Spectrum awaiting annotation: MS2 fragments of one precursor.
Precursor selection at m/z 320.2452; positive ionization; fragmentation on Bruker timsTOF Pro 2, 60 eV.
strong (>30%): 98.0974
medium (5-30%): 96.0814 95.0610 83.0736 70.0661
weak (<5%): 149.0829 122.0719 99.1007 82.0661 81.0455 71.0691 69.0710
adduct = [M+H]+
formula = C17H29N5O
smiles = CNc1nc(C)cc(C(=O)N(CC(C)C)C2CCN(C)CC2)n1
